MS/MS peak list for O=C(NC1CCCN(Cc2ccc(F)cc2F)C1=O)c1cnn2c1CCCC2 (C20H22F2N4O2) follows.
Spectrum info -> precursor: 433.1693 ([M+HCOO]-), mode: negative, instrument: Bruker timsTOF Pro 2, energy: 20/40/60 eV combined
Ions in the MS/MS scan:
strong (>30%): 387.163
medium (5-30%): 119.061 126.034 126.038 202.066 240.115 387.177 397.068
